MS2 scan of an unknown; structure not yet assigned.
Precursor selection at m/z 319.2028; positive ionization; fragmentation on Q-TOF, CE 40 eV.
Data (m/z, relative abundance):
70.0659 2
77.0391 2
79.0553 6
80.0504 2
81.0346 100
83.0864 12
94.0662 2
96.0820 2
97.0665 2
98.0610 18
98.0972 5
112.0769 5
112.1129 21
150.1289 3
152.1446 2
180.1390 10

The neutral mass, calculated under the [M+H]+ assumption, is 319.2028 - 1.0073 = 318.1955 Da.
At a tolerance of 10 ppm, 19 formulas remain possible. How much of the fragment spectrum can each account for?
C11H26N8OS +1.6 ppm, 100%
C18H26N2O3 +3.7 ppm, 100%
C12H27N6O2P +7.0 ppm, 100%
C13H24F2N6O -7.7 ppm, 100%
Tie-break: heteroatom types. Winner C18H26N2O3 (+3.7 ppm, RDBE 7); runner-up C11H26N8OS needs more element kinds.
Fragment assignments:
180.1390 C11H18NO+, loss of C7H9NO2
112.1129 C7H14N+, loss of C11H13NO3
112.0769 C6H10NO+, loss of C12H17NO2
98.0972 C6H12N+, loss of C12H15NO3
98.0610 C5H8NO+, loss of C13H19NO2
83.0864 C6H11+, loss of C12H16N2O3
81.0346 C5H5O+, loss of C13H22N2O2
79.0553 C6H7+, loss of C12H20N2O3
Substructure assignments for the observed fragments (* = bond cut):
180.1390 *N(Cc1ccoc1)C1CCCCC1
112.1129 *CN(*)C1CCCCC1
112.0769 *NC1CC2CCC1O2
98.0972 *N(*)C1CCCCC1
The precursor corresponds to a C18H26N2O3 species with structure c1(CN(C(=O)NC2CC3CCC2O3)C2CCCCC2)ccoc1.
